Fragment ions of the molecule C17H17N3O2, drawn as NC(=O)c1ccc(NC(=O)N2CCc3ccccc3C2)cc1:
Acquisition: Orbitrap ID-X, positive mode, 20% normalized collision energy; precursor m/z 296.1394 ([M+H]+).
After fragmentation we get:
# MZ	INTENSITY
105.070	6
117.070	2
120.044	2
134.096	100
160.076	42
163.050	22
296.140	51
